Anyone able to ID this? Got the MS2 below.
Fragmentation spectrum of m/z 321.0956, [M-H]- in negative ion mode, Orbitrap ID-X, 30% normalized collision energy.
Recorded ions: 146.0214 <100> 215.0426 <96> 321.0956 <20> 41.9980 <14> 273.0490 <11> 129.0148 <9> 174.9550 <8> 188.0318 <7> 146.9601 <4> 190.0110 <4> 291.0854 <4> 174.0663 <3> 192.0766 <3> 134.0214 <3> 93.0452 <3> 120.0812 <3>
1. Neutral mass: 322.1041
2. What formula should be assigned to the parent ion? C15H12F3N4O-
3. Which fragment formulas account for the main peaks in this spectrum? 291.0854 C14H10F3N4-, 146.0214 C6H3F3N-, 41.9980 CNO-
4. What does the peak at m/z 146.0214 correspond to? C6H3F3N-
5. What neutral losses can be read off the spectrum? CH2O (formaldehyde) to 291.0854
6. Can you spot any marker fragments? 41.9980 = cyanate
7. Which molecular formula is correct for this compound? C15H13F3N4O
8. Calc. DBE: 10
9. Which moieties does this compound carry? amide; pyridine; trifluoromethyl
10. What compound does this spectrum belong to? N-[1-(pyridin-2-yl)azetidin-3-yl]-6-(trifluoromethyl)pyridine-3-carboxamide
11. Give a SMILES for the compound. O=C(NC1CN(c2ccccn2)C1)c1ccc(C(F)(F)F)nc1
